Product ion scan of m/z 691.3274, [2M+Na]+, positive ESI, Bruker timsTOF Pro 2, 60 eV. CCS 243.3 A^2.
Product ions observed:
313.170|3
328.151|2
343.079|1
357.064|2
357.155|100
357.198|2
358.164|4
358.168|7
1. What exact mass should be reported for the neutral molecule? 334.1693
2. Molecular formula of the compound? C18H23FN2O3
